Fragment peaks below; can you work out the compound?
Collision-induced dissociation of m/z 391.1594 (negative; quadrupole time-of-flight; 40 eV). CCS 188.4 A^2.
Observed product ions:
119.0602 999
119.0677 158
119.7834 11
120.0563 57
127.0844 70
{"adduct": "[M+HCOO]-", "formula": "C15H21F3N4O2", "smiles": "COC1(C(F)(F)F)CCN(C(=O)NC2CCCc3cn[nH]c32)CC1"}
